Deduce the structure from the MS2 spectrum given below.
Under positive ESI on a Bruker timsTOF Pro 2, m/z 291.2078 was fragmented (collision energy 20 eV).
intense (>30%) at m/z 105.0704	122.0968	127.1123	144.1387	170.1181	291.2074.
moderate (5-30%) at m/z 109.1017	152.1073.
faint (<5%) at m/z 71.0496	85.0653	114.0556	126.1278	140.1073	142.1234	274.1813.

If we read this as [M+H]+, the neutral should be 291.2078 - 1.0073 = 290.2005 Da.
Only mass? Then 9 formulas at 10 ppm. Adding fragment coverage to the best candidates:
C14H27FN2O3 -0.2 ppm, 62%
C17H26N2O2 +3.8 ppm, 100%
C14H30N2O2S -7.8 ppm, 61%
C10H23FN8O +9.1 ppm, 52%
Preferred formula C17H26N2O2 -- +3.8 ppm, RDBE 6, strongest fragment support.
Going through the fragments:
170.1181 C9H16NO2+, loss of C8H11N
144.1387 C8H18NO+, loss of C9H9NO
127.1123 C8H15O+, loss of C9H12N2O
122.0968 C8H12N+, loss of C9H15NO2
105.0704 C8H9+, loss of C9H18N2O2
The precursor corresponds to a C17H26N2O2 species with structure Cc1ccccc1CNC(=O)NCCCC1CCCCO1.
WARNING: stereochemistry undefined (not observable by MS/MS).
